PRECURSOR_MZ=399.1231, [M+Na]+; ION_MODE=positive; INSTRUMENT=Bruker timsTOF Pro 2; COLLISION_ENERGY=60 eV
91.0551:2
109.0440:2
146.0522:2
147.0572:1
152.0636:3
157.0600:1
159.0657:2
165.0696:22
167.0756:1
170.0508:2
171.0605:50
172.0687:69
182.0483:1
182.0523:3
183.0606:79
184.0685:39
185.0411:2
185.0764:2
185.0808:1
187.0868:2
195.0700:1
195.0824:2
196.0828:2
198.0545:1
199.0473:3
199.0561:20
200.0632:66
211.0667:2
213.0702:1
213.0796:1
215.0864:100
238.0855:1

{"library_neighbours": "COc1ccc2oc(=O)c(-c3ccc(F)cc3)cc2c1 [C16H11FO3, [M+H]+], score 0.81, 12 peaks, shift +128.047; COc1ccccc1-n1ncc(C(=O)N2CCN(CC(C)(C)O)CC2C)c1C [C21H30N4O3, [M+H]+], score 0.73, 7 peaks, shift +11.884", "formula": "C21H17FN4O2", "smiles": "COc1ccc(C(NC(=O)c2cn3cccnc3n2)c2ccc(F)cc2)cc1", "name": "N-[(4-fluorophenyl)(4-methoxyphenyl)methyl]imidazo[1,2-a]pyrimidine-2-carboxamide"}
